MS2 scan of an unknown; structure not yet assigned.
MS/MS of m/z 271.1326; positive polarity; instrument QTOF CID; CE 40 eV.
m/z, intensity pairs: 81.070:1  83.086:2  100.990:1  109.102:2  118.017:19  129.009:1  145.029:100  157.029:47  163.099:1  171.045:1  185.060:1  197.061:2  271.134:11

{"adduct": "[M+H]+", "fragments": "157.029 C5H6ClN4+, 145.029 C4H6ClN4+", "formula": "C12H19ClN4O", "rdbe": "5", "groups": "pyrimidine, aryl chloride", "smiles": "CC(C)C1OCCC1CNc1ncnc(N)c1Cl"}
